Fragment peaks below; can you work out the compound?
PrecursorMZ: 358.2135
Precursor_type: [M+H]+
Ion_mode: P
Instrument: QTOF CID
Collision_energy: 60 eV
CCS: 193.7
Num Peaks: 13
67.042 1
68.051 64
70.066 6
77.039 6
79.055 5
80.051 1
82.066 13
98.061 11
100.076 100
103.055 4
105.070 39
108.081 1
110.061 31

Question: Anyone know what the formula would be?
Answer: C20H27N3O3
Question: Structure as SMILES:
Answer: Cc1cccc(CNC(=O)CN2CCC(OCc3c(C)noc3C)C2)c1
